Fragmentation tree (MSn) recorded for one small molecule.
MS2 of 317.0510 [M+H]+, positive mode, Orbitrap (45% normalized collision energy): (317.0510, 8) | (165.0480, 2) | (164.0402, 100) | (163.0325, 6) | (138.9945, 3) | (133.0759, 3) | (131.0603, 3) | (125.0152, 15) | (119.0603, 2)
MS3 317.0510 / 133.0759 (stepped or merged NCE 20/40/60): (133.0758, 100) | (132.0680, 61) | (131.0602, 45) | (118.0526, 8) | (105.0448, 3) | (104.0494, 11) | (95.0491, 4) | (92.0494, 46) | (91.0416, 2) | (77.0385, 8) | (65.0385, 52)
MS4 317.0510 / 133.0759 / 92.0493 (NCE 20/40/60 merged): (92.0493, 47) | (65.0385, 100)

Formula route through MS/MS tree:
C16H14ClN2OS+, minus C8H5ClOS gives C8H9N2+, minus C2H3N gives C6H6N+
Top-ranked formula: C16H13ClN2OS
What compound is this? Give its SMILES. Cn1c(SCC(=O)c2ccc(Cl)cc2)nc2ccccc21
